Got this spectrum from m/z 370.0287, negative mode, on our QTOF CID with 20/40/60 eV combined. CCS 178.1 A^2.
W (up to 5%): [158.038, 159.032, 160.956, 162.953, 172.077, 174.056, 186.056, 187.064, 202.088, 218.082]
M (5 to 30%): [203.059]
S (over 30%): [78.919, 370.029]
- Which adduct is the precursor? [M-H]-
- Which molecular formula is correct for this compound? C15H18BrNO5
- Translate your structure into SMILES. CCOc1c(Br)cc(C(=O)N2CCCC2C(=O)O)cc1OC
